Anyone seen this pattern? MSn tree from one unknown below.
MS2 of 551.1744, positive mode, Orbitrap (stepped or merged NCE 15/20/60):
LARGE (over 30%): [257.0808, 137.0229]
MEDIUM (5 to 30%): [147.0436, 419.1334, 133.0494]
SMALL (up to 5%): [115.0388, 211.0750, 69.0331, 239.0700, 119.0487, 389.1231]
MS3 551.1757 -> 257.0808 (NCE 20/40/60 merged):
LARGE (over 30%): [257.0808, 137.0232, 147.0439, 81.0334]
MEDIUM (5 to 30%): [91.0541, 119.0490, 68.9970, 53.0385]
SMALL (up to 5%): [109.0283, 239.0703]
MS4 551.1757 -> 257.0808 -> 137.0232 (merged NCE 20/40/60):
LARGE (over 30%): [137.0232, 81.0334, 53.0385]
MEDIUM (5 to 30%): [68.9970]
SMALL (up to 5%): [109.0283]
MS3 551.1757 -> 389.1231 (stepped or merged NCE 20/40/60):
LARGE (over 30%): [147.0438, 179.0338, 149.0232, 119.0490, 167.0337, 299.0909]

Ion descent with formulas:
C26H31O13+ -(C11H18O9)-> C15H13O4+ -(C8H8O)-> C7H5O3+
C26H31O13+ -(C6H10O5)-> C20H21O8+
Adduct	[M+H]+
Formula	C26H30O13
Class	Flavonoids
Np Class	Shikimates and Phenylpropanoids / Flavonoids / Chalcones
Smiles	O=C(C=Cc1ccc(O)cc1)c1ccc(OC2OC(CO)C(O)C(O)C2OC2OCC(O)(CO)C2O)cc1O
Name	Licraside
Main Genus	Glycyrrhiza
